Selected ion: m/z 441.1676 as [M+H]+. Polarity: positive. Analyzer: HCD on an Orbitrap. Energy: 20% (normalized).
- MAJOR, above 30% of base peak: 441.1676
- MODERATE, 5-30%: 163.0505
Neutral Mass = 440.1597
Formula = C24H20N6O3
Rdbe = 18
Groups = amide, methoxy, benzene ring, pyridine, imidazole, pyrazole
Smiles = COc1ccn2c(C(=O)Nc3ccc(NC(=O)c4cc5ccccn5n4)cc3C)cnc2c1
